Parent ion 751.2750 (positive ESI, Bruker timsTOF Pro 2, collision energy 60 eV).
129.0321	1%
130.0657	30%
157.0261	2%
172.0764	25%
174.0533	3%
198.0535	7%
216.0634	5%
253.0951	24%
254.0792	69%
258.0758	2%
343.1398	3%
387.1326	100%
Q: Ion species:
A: [2M+Na]+
Q: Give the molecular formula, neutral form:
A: C21H20N2O4
Q: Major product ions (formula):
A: 387.1326 C21H20N2NaO4+, 254.0792 C13H13NNaO3+, 253.0951 C13H14N2NaO2+, 172.0764 C11H10NO+, 130.0657 C9H8N+
Q: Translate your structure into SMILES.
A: CC(=O)N1C=Cc2ccccc2C1CC(=O)NC(C(=O)O)c1ccccc1
